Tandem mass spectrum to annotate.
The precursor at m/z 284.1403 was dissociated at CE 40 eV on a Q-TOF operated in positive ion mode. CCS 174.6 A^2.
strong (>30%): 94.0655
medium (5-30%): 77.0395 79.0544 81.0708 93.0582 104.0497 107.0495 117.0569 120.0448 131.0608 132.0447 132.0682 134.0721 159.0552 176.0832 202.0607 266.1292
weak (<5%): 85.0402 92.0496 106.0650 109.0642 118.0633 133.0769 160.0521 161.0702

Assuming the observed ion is [M+H-H2O]+, M is 284.1403 + 17.0033 = 301.1436 Da.
Even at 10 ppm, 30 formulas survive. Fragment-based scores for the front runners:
C16H19N3O3 +3.1 ppm, 99%
C10H20N7O2P +6.6 ppm, 99%
C9H16FN9O2 +8.3 ppm, 99%
Candidate C16H19N3O3 preferred (+3.1 ppm, RDBE 9); candidates such as C10H20N7O2P achieve the same coverage only with more heteroatom kinds.
Explained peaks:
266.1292 C16H16N3O+, loss of water (H2O)
132.0447 C8H6NO+, loss of C8H12N2O
131.0608 C8H7N2+, loss of C8H11NO2
104.0497 C7H6N+, loss of C9H12N2O2
94.0655 C6H8N+, loss of C10H10N2O2
81.0708 C6H9+, loss of C10H9N3O2
77.0395 C6H5+, loss of C10H13N3O2; phenyl
Portions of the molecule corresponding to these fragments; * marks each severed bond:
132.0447 *CC(=O)Nc1ccccc1
94.0655 *Nc1ccccc1
81.0708 *CC1(*)CCCC1
77.0395 *c1ccccc1
Everything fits O=C(Cc1noc(CC2(O)CCCC2)n1)Nc1ccccc1, a C16H19N3O3 molecule.
